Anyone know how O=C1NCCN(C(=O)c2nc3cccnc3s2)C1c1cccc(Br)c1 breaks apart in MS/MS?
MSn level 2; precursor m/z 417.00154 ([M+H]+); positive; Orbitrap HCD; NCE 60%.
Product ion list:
m/z 97.01052|71  98.01381|24  104.06185|35  137.01671|39 [C6H5N2S+]  153.01166|22  156.06807|27 [C10H8N2+]  162.01201|38 [C7H4N3S+]  181.00667|56  182.98041|23  184.06320|100 [C11H8N2O+]  206.03842|23 [C9H8N3OS+]  252.99710|28 [C10H10BrN2O+]
